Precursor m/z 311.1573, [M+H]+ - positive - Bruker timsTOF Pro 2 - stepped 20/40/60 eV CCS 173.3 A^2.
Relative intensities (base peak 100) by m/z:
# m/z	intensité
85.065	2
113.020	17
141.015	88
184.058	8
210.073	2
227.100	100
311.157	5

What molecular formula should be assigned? C16H20F2N2O2
What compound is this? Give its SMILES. CCC(C)C(=O)N1CCN(C(=O)c2ccc(F)cc2F)CC1
